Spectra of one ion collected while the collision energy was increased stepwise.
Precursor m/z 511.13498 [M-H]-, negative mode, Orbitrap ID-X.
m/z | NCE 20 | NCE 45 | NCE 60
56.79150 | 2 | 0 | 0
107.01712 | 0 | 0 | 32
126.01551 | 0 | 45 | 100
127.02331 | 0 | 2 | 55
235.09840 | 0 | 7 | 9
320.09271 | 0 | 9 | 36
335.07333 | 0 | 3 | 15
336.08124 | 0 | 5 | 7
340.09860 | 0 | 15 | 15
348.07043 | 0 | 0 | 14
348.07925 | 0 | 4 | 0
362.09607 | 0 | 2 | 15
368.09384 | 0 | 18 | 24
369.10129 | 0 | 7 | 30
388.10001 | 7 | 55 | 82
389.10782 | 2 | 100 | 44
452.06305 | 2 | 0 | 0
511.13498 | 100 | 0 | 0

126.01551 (C6H2F2N-) becomes the base peak at high energy, while 511.13498 (C24H21F2N6O3S-) holds that role at low energy.
{"formula": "C24H22F2N6O3S", "class": "Carbonyl compounds", "smiles": "CCN(C)S(=O)(=O)Nc1ccc(F)c(C(=O)c2c[nH]c3ncc(-c4cnc(C5CC5)nc4)cc23)c1F"}
